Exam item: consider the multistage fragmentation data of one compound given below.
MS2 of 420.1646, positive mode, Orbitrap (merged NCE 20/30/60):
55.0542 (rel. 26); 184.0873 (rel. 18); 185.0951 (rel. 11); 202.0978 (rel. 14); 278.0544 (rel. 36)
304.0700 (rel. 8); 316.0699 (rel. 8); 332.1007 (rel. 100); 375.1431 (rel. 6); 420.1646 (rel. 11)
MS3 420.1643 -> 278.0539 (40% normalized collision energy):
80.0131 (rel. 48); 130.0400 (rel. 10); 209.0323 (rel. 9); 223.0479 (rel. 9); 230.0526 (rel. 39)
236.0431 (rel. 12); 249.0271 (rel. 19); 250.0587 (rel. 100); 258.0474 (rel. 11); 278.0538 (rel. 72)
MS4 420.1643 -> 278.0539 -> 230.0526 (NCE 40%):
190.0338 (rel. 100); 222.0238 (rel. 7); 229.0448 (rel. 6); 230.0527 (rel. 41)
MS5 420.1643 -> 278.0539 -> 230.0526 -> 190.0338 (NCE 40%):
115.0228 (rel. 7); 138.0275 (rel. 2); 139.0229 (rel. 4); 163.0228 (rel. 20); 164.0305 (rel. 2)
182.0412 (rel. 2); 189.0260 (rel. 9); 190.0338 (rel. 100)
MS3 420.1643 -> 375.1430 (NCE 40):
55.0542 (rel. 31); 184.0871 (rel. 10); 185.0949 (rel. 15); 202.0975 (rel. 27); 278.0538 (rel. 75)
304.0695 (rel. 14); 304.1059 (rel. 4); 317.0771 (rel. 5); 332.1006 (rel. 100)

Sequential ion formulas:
C20H21F3N5O2+ -(C7H14N2O)-> C13H7F3N3O+
C20H21F3N5O2+ -(CH3NO)-> C19H18F3N4O+
ADDUCT: [M+H]+
FORMULA: C20H20F3N5O2
SMILES: CC(NCc1nc2ccc(Oc3cc(F)c(F)c(F)c3)nc2n1C1CCC1)C(N)=O
